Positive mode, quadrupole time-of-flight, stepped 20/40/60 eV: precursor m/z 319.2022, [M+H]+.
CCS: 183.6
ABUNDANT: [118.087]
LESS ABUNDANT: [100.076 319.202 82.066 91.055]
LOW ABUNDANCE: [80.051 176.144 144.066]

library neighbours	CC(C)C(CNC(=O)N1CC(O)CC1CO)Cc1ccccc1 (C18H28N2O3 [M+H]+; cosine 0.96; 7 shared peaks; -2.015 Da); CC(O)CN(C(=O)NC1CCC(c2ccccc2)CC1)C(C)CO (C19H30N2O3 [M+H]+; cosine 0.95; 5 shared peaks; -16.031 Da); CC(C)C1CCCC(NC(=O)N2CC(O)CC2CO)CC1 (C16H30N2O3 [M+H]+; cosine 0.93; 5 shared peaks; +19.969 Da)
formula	C18H26N2O3
fragments	118.087 C5H12NO2+; 100.076 C5H10NO+; 91.055 C7H7+; 82.066 C5H8N+
groups	alcohol; urea; benzene ring; pyrrolidine
smiles	O=C(NC1CCCC(c2ccccc2)C1)N1CC(O)CC1CO
name	(2S,4S)-4-hydroxy-2-(hydroxymethyl)-N-(3-phenylcyclohexyl)pyrrolidine-1-carboxamide
